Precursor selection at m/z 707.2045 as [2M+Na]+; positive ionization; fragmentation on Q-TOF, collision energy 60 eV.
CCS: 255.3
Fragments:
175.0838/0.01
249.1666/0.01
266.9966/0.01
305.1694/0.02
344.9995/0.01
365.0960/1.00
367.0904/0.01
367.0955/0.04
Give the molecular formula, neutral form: C15H22N2O3S2. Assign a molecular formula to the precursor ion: C30H44N4NaO6S4+. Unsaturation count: 6. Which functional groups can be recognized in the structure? sulfonamide; thioether; pyridine; pyrrolidine. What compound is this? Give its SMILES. O=S(=O)(c1ccc(SCC2CCCCO2)nc1)N1CCCC1.
